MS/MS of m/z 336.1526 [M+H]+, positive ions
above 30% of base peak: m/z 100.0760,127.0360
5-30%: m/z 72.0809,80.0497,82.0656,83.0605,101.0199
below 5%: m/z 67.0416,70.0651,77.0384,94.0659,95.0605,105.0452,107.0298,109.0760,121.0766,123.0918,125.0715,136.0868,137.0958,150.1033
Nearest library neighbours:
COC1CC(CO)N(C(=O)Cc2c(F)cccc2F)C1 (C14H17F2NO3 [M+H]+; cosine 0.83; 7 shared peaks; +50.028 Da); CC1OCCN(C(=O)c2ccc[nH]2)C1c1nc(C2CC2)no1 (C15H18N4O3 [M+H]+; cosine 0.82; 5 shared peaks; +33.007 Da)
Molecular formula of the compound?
C17H19F2N3O2
Which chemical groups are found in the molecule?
amide, benzene ring, morpholine, pyrazole, aryl fluoride
What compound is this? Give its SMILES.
Cn1cc(C2(C)CN(C(=O)Cc3cc(F)ccc3F)CCO2)cn1
MS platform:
Bruker timsTOF Pro 2
Which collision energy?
60 eV
CCS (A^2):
166.7
